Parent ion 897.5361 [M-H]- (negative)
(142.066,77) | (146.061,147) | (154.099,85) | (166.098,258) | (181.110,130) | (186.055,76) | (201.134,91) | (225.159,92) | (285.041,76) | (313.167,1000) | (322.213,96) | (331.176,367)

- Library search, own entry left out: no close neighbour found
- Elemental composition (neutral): C48H70N10O7
- Main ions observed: 322.213 C17H28N3O3-, 313.167 C17H21N4O2-, 154.099 C7H12N3O-
- 2D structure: CCC(C)C(NC(=O)C(N)CC(C)C)C(=O)N1CCCC1C(=O)N1CCCC1C(=O)NC(Cc1ccccc1)C(=O)NC(Cc1c[nH]c2ccccc12)C(=O)NC(CCCCN)C(N)=O
- MS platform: Orbitrap ID-X
- CE: stepped or merged NCE 20/45/60
